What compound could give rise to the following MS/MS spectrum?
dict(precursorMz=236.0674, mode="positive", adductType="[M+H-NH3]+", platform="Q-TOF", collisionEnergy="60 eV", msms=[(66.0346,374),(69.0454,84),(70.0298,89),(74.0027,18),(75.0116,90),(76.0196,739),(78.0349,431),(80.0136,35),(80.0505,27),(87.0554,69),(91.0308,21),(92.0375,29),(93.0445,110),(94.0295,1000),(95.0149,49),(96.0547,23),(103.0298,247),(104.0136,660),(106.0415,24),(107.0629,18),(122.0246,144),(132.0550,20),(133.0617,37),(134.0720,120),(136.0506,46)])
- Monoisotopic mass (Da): 252.0859
- Give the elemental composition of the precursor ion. C10H10N3O4+
- Label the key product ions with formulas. 104.0136 C6H2NO+, 94.0295 C5H4NO+, 76.0196 C5H2N+
- Label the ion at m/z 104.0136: C6H2NO+
- m/z 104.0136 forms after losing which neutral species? C4H8N2O3
- Top-ranked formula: C10H12N4O4
- How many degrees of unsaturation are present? 7
- Detected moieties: carboxylic acid, amide, urea, pyridine
- Compound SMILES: NC(=O)NCCNC(=O)c1cccc(C(=O)O)n1
